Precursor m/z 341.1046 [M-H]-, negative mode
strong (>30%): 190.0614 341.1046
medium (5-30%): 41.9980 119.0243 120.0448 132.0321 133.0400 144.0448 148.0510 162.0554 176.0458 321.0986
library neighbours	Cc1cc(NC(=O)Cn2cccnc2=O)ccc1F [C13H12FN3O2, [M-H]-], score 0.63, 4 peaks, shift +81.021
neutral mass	342.1128
formula	C17H15FN4O3
precursor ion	C17H14FN4O3-
fragments	190.0614 C9H8N3O2-, 148.0510 C7H6N3O-, 133.0400 C7H5N2O-, 132.0321 C7H4N2O-, 120.0448 C7H6NO-
diagnostic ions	41.9980 = cyanate
rdbe	12
smiles	Cc1ccc(F)c(NC(=O)Cn2cc(-c3nnc(C)o3)ccc2=O)c1
name	N-(2-FLUORO-5-METHYLPHENYL)-2-[5-(5-METHYL-1,3,4-OXADIAZOL-2-YL)-2-OXO-1,2-DIHYDROPYRIDIN-1-YL]ACETAMIDE
instrument	Orbitrap ID-X
collision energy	merged NCE 20/30/60
